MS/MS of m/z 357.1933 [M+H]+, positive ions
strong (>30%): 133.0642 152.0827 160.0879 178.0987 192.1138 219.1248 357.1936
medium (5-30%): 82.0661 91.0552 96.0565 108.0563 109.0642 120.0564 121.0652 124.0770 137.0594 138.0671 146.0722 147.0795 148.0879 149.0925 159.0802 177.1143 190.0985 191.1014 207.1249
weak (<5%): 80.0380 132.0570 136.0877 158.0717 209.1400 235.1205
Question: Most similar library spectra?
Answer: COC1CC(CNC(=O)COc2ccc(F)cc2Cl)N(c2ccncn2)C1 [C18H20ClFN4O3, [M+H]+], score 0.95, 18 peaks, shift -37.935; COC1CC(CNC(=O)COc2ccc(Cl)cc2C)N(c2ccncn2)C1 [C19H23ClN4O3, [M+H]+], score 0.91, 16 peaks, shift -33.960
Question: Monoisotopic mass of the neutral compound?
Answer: 356.1848
Question: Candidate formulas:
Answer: C19H24N4O3 (+3.3 ppm), C17H21FN8 (-3.6 ppm), C16H28ClF3N2O (+5.0 ppm), C13H25N8O2P (+6.2 ppm), C14H22F2N8O (-6.9 ppm); 49 CHNOPSFCl formulas within 10 ppm
Question: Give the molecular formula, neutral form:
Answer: C19H24N4O3
Question: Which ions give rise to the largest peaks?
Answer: 219.1248 C11H15N4O+; 192.1138 C10H14N3O+; 178.0987 C9H12N3O+; 160.0879 C9H10N3+; 133.0642 C9H9O+
Question: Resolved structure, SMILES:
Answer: COC1CC(CNC(=O)COc2ccccc2C)N(c2ccncn2)C1
Question: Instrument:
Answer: Bruker timsTOF Pro 2
Question: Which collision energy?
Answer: 40 eV
Question: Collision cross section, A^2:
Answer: 179.3
